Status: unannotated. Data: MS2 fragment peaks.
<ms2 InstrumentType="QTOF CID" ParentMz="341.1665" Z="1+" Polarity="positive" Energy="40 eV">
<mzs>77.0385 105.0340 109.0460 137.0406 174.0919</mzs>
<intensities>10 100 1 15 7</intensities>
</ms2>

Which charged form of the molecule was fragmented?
[M+H]+
Monoisotopic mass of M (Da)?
340.1587
Report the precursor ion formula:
C20H22FN2O2+
If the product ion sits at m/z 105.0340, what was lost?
C13H17FN2O
Provide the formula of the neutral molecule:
C20H21FN2O2
List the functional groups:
amide; benzene ring; pyrrolidine; aryl fluoride
Putative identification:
1-benzoyl-N-[2-(3-fluorophenyl)ethyl]pyrrolidine-2-carboxamide
What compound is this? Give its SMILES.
O=C(NCCc1cccc(F)c1)C1CCCN1C(=O)c1ccccc1
